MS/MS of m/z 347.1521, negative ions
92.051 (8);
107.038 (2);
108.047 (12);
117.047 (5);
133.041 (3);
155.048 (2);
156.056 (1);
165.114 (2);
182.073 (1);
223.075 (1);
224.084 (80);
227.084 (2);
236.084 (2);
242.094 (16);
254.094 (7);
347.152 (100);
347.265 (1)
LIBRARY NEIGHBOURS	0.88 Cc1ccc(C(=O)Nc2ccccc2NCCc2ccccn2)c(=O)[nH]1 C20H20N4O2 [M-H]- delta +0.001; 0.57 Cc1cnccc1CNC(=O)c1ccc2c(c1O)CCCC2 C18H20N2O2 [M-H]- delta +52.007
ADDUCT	[M-H]-
FORMULA	C20H20N4O2
NAME	6-methyl-4-oxo-N-(2-{[2-(pyridin-2-yl)ethyl]amino}phenyl)-1,4-dihydropyridine-3-carboxamide
SMILES	Cc1cc(=O)c(C(=O)Nc2ccccc2NCCc2ccccn2)c[nH]1
INSTRUMENT	Bruker timsTOF Pro 2
COLLISION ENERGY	stepped 20/40/60 eV
CCS	182.2
